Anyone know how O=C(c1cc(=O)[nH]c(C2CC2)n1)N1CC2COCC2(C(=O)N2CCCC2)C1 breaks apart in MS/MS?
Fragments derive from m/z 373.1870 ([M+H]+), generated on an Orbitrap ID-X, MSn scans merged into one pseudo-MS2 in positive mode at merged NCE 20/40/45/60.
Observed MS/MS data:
373.1864; 0.708 [C19H25N4O4+]
302.1138; 0.144 [C15H16N3O4+]
274.1189; 0.650 [C14H16N3O3+]
193.1336; 0.099 [C11H17N2O+]
192.0767; 0.540 [C9H10N3O2+]
181.0609; 0.552 [C8H9N2O3+]
135.0554; 0.482 [C7H7N2O+]
94.0652; 0.116 [C6H8N+]
84.0808; 0.098 [C5H10N+]
83.0492; 0.079 [C5H7O+]
68.0494; 1.000 [C4H6N+]
67.0542; 0.075 [C5H7+]
